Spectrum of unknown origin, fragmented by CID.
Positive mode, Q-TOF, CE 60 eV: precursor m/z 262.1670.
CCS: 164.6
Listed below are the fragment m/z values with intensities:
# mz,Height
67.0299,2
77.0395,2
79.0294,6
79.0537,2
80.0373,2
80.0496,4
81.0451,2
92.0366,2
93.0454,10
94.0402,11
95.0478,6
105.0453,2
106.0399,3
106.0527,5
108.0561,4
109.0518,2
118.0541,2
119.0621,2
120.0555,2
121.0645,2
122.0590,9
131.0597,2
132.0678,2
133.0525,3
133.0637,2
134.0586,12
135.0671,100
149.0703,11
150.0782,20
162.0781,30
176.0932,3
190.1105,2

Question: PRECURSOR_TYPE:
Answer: [M+H]+
Question: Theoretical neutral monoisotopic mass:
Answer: 261.1590
Question: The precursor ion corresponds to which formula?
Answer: C13H20N5O+
Question: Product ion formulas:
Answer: 162.0781 C7H8N5+; 150.0782 C6H8N5+; 135.0671 C6H7N4+
Question: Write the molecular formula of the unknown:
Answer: C13H19N5O
Question: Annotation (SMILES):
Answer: Cc1nnc2ccc(NCC3CC(C)OC3C)nn12
